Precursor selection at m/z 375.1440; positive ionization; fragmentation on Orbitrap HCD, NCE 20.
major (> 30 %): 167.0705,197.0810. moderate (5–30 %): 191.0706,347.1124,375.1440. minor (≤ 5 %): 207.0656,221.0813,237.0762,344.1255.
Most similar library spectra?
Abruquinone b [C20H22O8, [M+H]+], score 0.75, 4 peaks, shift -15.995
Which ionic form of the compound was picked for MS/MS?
[M+H]+
What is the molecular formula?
C20H22O7
What's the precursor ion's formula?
C20H23O7+
Label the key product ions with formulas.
347.1124 C18H19O7+; 237.0762 C12H13O5+; 221.0813 C12H13O4+; 197.0810 C10H13O4+; 191.0706 C11H11O3+; 167.0705 C9H11O3+
Which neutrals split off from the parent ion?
C2H4 (ethylene) to 347.1124
Classification:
Isoflavonoids / Furanoisoflavonoids
Which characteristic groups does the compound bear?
methoxy; benzene ring
Can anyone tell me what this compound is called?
2,3,8,9,10-pentamethoxy-6a,11a-dihydro-6H-[1]benzofuro[3,2-c]chromene
SMILES:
COc1cc2c(cc1OC)C1Oc3c(cc(OC)c(OC)c3OC)C1CO2
